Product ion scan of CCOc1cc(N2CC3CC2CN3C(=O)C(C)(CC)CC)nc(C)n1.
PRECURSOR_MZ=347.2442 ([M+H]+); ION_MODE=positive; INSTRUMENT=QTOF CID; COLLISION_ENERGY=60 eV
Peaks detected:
# intense (>30%)
207.125 [C10H15N4O+], 138.067 [C6H8N3O+], 82.066 [C5H8N+], 275.151, 110.048 [C5H6N2O+], 139.075, 190.098 [C10H12N3O+], 85.102 [C6H13+], 150.092 [C9H12NO+], 149.072 [C8H9N2O+], 126.067, 176.083 [C9H10N3O+]
Ion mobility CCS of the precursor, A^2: 189.9
